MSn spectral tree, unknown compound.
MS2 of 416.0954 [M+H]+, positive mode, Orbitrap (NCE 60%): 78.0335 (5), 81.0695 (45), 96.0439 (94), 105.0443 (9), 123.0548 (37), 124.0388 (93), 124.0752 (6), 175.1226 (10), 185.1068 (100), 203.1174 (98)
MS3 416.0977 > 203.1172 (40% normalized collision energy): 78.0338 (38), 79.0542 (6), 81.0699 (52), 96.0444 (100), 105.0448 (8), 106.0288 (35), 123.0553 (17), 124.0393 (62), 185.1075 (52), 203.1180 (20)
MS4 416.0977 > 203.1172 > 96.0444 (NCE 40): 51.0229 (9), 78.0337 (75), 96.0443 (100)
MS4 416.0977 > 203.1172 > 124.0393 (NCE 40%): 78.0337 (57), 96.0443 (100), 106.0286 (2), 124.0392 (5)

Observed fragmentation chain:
C20H23BrN3O2+ -(C8H8BrNO)-> C12H15N2O+
- What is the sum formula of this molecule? C20H22BrN3O2
- Structure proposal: Cc1ccc(NC(=O)C2(NC(=O)c3ccccn3)CCCCC2)cc1Br
- Which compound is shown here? N-{1-[(3-bromo-4-methylanilino)carbonyl]cyclohexyl}-2-pyridinecarboxamide
